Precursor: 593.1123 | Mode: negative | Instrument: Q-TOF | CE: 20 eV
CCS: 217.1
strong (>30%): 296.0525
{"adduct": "[2M-H]-", "neutral_mass": "297.0595", "formula": "C9H13F2N3O4S"}
